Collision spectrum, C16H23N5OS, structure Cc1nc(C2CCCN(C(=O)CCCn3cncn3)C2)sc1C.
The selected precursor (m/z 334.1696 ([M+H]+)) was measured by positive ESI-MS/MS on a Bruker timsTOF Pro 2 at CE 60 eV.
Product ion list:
> 30 %: 70.0657 [C4H8N+], 126.0378 [C6H8NS+], 138.0917 [C8H12NO+], 151.0452 [C8H9NS+], 152.0535 [C8H10NS+], 164.0531 [C9H10NS+], 165.0615 [C9H11NS+], 180.0849 [C10H14NS+]
